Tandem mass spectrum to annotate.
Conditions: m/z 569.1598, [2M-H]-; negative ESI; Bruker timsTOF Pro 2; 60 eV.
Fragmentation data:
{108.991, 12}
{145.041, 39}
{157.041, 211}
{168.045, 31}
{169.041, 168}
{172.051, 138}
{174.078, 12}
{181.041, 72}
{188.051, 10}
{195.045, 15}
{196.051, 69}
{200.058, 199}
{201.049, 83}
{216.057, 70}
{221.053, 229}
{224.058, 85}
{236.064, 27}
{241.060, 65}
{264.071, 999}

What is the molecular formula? C11H10F3N5O
Proposed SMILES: O=C(CC(F)(F)F)Nc1cccc(Cc2nn[nH]n2)c1
Identified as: 3,3,3-trifluoro-N-{3-[(2H-1,2,3,4-tetrazol-5-yl)methyl]phenyl}propanamide
